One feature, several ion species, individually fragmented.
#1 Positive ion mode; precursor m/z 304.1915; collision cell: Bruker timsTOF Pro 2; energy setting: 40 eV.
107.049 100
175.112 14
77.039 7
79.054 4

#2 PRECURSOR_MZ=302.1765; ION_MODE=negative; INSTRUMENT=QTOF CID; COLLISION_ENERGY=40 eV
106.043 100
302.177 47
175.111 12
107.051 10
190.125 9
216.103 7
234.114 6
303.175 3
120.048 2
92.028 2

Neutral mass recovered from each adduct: 303.1842 from 304.1915 as [M+H]+, 303.1838 from 302.1765 as [M-H]-.
What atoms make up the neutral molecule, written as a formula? C18H25NO3
Label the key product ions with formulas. from the [M+H]+ precursor, 175.112 C12H15O+, 107.049 C7H7O+, 79.054 C6H7+, 77.039 C6H5+
Which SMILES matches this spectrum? C(c1cccc(OC2CCCC2)c1)N1CCCCC1C(=O)O
